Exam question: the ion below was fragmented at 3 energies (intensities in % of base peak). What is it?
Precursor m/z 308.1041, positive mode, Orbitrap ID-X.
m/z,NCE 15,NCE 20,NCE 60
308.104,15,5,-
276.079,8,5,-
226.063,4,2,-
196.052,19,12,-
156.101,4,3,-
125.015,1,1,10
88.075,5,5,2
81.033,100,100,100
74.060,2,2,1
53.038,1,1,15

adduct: [M+H]+
formula: C16H18ClNO3
smiles: COCCN(Cc1ccoc1)C(=O)Cc1ccccc1Cl
